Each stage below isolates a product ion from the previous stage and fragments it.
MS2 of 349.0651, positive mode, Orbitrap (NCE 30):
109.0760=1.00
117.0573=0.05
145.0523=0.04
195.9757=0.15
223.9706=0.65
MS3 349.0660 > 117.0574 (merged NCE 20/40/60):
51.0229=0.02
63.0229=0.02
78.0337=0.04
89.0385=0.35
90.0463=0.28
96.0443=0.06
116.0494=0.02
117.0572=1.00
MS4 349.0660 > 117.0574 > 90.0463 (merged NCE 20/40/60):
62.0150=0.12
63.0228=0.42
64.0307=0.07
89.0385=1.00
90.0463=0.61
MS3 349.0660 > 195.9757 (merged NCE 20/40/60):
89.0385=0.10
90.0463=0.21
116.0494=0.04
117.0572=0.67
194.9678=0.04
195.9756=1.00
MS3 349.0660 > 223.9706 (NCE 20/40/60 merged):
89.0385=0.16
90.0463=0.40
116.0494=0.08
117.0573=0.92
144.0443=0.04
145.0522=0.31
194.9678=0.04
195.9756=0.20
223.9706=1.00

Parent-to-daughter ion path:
C15H18BrN4O+ -(C7H11BrN3O)-> C8H7N+ -(CHN)-> C7H6+
C15H18BrN4O+ -(C7H11N3O)-> C8H7BrN+
C15H18BrN4O+ -(C6H11N3)-> C9H7BrNO+
Adduct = [M+H]+
Formula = C15H17BrN4O
Smiles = Cn1cc(CCNC(=O)c2cc(Br)cnc2C2CC2)cn1
